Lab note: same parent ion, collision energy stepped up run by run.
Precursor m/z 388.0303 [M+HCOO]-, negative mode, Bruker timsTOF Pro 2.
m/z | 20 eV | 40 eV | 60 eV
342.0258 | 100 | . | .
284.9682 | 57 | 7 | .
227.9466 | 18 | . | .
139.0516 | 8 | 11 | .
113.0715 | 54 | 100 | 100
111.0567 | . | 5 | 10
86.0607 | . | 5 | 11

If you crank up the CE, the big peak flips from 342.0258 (C13H14BrFN3O2-) to 113.0715 (C5H9N2O-).
{"fragments": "342.0258 C13H14BrFN3O2-; 284.9682 C10H7BrFN2O2-; 227.9466 C8H4BrFNO-; 139.0516 C6H7N2O2-; 113.0715 C5H9N2O-; 86.0607 C4H8NO-", "formula": "C13H15BrFN3O2", "smiles": "C=CCNC(=O)CNC(=O)NCc1cc(F)cc(Br)c1", "name": "2-({[(3-bromo-5-fluorophenyl)methyl]carbamoyl}amino)-N-(prop-2-en-1-yl)acetamide"}
